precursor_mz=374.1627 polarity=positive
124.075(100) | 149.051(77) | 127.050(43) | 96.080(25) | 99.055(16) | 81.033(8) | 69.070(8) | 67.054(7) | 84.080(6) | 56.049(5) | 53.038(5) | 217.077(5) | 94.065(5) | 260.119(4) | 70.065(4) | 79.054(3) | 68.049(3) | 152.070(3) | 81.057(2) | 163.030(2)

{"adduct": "[M+H]+", "neutral_mass": "373.1550", "candidate_formulas": "C18H20FN5O3 (+1.1 ppm), C17H25ClFN3O3 (-3.8 ppm), C21H19N5O2 (+4.2 ppm), C18H23N5O2S (-4.9 ppm); 34 CHNOPSFCl formulas within 5 ppm", "formula": "C18H20FN5O3", "precursor_ion": "C18H21FN5O3+", "diagnostic_ions": "84.080 = tetrahydropyridinium (piperidine type)", "smiles": "O=C(CN1CCCC(c2nc(-c3ccc(F)cc3)no2)C1)N1CCNC1=O", "instrument": "Orbitrap ID-X", "collision_energy": "60% (normalized)"}
